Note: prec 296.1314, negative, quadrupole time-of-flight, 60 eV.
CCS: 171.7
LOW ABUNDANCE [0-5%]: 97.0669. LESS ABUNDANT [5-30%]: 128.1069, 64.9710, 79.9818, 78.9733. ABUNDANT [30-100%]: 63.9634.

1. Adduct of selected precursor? [M-H]-
2. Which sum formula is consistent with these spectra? C15H23NO3S
3. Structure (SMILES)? O=S(=O)(Cc1ccccc1C)NCC1(O)CCCCC1
4. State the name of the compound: N-[(1-hydroxycyclohexyl)methyl]-1-(2-methylphenyl)methanesulfonamide
